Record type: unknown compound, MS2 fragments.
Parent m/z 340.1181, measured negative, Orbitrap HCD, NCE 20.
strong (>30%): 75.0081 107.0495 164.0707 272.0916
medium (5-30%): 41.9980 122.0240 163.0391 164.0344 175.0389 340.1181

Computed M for [M-H]-: 340.1181 + 1.0073 = 341.1254
5 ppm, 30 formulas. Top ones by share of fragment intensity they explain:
C13H20N5O4P +0.3 ppm, 100%
C14H20ClN5O3 -0.3 ppm, 100%
C12H16FN7O4 +1.7 ppm, 100%
C19H19NO5 -2.8 ppm, 100%
C12H19N7O3S -4.8 ppm, 100%
Tied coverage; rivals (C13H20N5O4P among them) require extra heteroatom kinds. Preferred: C19H19NO5, -2.8 ppm, RDBE 11.
Proposed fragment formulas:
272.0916 C15H14NO4-, loss of C4H4O
164.0707 C9H10NO2-, loss of C10H8O3
164.0344 C8H6NO3-, loss of C11H12O2
122.0240 C6H4NO2-, loss of C13H14O3
107.0495 C7H7O-, loss of C12H11NO4
Formula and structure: C19H19NO5; Cc1ccccc1OCC(=O)NCC(O)(c1ccoc1)c1ccco1
Some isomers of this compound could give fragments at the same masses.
